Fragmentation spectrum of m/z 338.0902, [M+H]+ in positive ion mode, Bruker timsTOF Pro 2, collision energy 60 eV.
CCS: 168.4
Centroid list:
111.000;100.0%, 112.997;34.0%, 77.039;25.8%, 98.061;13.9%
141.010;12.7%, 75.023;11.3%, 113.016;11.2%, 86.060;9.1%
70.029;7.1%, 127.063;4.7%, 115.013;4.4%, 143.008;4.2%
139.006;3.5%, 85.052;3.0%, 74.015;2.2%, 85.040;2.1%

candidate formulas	C15H16ClN3O4 (0.0 ppm), C9H18ClF2N3O6 (-6.8 ppm), C7H21Cl2N7O2S (-7.5 ppm); 87 CHNOPSFCl formulas within 10 ppm
formula	C15H16ClN3O4
fragments	141.010 C7H6ClO+; 113.016 C6H6Cl+; 111.000 C6H4Cl+; 98.061 C5H8NO+; 86.060 C4H8NO+; 77.039 C6H5+; 75.023 C6H3+; 70.029 C3H4NO+
diagnostic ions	77.039 = phenyl
rdbe	9
smiles	Cc1nnc(C2COCCN2C(=O)COc2cccc(Cl)c2)o1
